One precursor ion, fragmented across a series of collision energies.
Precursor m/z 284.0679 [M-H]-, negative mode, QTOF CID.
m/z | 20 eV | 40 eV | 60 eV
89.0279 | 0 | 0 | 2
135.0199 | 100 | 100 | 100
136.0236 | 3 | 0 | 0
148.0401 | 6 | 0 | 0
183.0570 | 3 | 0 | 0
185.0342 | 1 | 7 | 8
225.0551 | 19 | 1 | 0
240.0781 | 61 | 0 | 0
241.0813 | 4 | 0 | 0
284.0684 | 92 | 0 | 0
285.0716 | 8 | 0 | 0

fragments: 240.0781 C13H10N3O2-; 135.0199 C6H3N2O2-
formula: C14H11N3O4
smiles: Cn1c(=O)oc2c(C(=O)Nc3ccncc3O)cccc21
